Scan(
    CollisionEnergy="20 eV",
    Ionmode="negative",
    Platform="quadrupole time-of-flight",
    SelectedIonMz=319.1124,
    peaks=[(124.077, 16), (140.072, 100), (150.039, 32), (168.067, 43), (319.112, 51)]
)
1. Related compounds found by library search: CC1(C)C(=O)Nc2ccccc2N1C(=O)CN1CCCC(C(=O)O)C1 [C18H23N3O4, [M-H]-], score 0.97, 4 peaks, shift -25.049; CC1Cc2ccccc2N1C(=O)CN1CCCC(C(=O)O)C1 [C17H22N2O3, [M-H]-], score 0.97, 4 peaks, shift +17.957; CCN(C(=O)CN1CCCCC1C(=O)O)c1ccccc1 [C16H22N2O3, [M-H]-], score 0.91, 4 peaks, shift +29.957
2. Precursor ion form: [M-H]-
3. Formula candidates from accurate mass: C16H20N2O3S (+0.7 ppm), C10H23Cl2FN4O2 (+4.6 ppm), C14H19F3N2OS (+8.3 ppm); 55 CHNOPSFCl formulas within 10 ppm
4. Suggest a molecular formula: C16H20N2O3S
5. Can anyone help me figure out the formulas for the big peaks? 168.067 C8H10NO3-; 150.039 C8H8NS-; 140.072 C7H10NO2-; 124.077 C7H10NO-
6. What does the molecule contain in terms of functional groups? carboxylic acid; amide; tertiary amine; thioether; benzene ring; piperidine
7. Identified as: 1-[2-(3,4-dihydro-2H-1,4-benzothiazin-4-yl)-2-oxoethyl]piperidine-3-carboxylic acid
8. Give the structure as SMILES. O=C(CN1CCCC(C(=O)O)C1)N1CCSc2ccccc21
